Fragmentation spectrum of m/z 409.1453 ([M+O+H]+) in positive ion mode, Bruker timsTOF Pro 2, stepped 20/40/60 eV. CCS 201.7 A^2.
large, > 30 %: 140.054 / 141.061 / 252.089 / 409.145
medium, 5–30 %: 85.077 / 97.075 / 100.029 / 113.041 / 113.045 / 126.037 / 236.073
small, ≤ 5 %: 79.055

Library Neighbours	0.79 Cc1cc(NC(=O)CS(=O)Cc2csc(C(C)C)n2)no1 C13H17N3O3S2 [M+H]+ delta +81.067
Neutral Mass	392.1438
Formula	C19H25ClN4OS
Smiles	CC(C)c1cnc(CN2CCN(CC(=O)Nc3ccccc3Cl)CC2)s1
